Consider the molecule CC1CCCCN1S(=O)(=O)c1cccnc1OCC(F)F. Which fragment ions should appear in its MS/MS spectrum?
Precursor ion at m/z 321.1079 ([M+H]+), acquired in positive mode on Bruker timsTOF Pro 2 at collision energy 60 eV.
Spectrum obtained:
# >30%
96.0249
# 5-30%
76.0183 [C5H2N+], 84.0810 [C5H10N+], 138.0359, 158.0418 [C7H6F2NO+]
# <5%
83.0296, 98.0970 [C6H12N+]
